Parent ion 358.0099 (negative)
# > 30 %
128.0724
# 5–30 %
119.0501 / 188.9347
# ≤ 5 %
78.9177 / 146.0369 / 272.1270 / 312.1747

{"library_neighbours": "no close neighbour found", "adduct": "[M-H]-", "formula": "C14H15BrFNO4", "smiles": "O=C(O)C1CCN(C(=O)COc2ccc(Br)cc2F)CC1", "instrument": "Bruker timsTOF Pro 2", "collision_energy": "40 eV", "ccs": "188.3"}
